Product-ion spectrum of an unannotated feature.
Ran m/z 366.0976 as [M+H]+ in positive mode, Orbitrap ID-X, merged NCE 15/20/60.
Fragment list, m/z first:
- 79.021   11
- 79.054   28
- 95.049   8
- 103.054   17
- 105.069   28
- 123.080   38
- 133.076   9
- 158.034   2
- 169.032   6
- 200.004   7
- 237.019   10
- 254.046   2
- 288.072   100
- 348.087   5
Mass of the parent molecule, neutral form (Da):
365.0909
Best-matching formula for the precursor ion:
C15H19F3NO4S+
Note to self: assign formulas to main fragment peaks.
237.019 C9H8F3O2S+, 95.049 C6H7O+, 79.054 C6H7+
Ion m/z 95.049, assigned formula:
C6H7O+
Assign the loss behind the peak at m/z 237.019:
C6H11NO2
So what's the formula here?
C15H18F3NO4S
From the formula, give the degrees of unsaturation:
6
Does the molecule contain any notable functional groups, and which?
amide, sulfone, alcohol, benzene ring, trifluoromethyl
Annotated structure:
CS(=O)(=O)c1cc(CNC(=O)C2(O)CCCC2)cc(C(F)(F)F)c1
